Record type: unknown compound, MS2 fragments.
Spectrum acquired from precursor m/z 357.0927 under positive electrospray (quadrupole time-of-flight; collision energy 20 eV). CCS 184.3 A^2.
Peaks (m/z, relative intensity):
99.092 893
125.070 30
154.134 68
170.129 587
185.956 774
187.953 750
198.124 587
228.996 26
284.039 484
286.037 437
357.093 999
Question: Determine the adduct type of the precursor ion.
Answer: [M+H]+
Question: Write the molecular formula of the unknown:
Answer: C14H21BrN4O2
Question: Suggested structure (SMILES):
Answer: CCNC(=O)CN1CCN(C(=O)c2cc(Br)cn2C)CC1
